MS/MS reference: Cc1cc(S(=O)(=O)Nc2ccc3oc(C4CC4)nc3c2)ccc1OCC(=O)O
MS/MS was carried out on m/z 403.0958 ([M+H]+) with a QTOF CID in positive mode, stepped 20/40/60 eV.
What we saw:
Product m/z	abundance
79.042	0.04
107.037	0.16
145.077	0.11
147.068	0.02
159.056	0.03
173.071	0.20
174.079	1.00
403.096	0.94
